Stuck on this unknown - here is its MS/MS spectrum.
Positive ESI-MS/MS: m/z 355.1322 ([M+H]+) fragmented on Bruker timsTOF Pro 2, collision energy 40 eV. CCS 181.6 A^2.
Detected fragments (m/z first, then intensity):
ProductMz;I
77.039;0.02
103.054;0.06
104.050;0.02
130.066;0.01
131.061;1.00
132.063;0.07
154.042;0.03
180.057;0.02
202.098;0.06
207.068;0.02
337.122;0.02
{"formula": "C19H19ClN4O", "smiles": "O=C(Cn1ncc2ccccc21)N1CCNCC1c1ccccc1Cl"}
